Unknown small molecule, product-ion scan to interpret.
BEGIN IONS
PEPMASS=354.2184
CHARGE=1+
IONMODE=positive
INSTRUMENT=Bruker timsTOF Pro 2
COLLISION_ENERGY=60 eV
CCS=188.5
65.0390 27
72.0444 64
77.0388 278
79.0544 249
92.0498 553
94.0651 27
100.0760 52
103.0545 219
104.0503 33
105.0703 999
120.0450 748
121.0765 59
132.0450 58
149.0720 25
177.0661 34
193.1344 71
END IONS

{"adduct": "[M+H]+", "formula": "C21H27N3O2", "smiles": "CCN(CC)C(=O)c1cccc(NC(=O)CNC(C)c2ccccc2)c1"}
